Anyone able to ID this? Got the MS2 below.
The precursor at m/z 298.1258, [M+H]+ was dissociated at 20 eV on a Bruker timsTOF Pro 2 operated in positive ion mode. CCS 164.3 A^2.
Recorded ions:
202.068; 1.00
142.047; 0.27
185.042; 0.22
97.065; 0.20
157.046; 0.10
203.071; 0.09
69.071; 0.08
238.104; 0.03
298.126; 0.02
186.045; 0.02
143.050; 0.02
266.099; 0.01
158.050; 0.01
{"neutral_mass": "297.1176", "formula": "C15H17F2NO3", "rdbe": "7", "smiles": "COC(=O)C(NC(=O)C1CCCC1)c1cc(F)ccc1F"}
